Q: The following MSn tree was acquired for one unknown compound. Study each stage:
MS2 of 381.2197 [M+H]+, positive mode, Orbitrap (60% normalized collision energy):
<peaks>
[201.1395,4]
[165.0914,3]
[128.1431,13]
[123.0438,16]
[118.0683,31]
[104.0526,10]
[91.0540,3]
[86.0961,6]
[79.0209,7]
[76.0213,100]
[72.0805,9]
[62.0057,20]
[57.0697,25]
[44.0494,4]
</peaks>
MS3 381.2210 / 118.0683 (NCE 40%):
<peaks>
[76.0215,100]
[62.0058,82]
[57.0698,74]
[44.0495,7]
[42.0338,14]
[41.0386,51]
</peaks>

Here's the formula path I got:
C20H33N2O3S+, minus C15H21NO3 gives C5H12NS+
Question: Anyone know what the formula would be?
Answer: C20H32N2O3S
Question: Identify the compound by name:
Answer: Carbosulfan
Question: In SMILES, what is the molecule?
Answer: CCCCN(CCCC)SN(C)C(=O)Oc1cccc2c1OC(C)(C)C2
